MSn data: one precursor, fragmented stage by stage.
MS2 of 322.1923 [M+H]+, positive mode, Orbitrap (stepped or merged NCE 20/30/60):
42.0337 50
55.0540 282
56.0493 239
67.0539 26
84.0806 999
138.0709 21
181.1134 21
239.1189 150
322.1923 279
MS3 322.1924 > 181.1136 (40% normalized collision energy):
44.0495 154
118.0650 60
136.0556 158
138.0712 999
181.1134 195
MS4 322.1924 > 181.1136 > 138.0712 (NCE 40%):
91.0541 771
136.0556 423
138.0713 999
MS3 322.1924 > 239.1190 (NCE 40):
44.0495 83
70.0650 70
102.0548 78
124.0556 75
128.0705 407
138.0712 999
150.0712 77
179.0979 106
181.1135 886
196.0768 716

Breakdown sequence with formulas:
C17H25FN3O2+ -(C7H11NO2)-> C10H14FN2+ -(C2H5N)-> C8H9FN+
C17H25FN3O2+ -(C5H9N)-> C12H16FN2O2+
Formula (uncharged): C17H24FN3O2. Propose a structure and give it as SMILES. O=C(COC1CCNCC1)N1CCN(c2ccc(F)cc2)CC1.
